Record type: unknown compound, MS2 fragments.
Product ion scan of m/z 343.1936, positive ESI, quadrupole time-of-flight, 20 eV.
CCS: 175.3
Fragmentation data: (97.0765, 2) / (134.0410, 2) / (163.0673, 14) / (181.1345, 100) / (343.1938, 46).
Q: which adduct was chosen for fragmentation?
[M+H]+
Exact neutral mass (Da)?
342.1856
Precursor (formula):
C19H24FN4O+
Product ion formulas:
181.1345 C10H17N2O+; 163.0673 C9H8FN2+
Assign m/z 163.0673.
C9H8FN2+
Name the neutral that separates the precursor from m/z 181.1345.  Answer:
C9H7FN2
What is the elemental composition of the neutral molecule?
C19H23FN4O
Equivalents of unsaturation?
10
Annotated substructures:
secondary amine; nitrile; benzene ring; pyrazole; aryl fluoride
Any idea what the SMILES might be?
CCn1cc(C2OCCCC2CNCc2ccc(C#N)c(F)c2)cn1
